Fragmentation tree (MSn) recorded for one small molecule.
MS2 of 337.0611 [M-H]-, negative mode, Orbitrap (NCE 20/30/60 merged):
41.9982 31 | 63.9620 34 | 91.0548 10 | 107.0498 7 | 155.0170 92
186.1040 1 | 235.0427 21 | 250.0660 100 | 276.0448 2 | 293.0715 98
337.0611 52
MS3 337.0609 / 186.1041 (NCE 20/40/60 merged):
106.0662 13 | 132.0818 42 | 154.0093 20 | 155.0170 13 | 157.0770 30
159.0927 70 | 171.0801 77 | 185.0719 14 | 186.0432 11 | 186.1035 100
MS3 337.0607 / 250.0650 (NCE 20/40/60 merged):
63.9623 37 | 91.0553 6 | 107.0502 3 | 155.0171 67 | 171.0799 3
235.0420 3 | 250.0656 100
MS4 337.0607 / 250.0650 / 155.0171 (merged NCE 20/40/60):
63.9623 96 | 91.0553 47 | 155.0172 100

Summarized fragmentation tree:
C13H13N4O5S-, minus C2HNO3 gives C11H12N3O2S-, minus C4H5N3 gives C7H7O2S-
Empirical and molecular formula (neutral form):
C13H14N4O5S
Which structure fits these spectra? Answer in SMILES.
NC(=O)Cn1cc(NS(=O)(=O)c2ccc(C(=O)O)c(C)c2)cn1
Which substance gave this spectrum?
4-{[1-(carbamoylmethyl)-1H-pyrazol-4-yl]sulfamoyl}-2-methylbenzoic acid
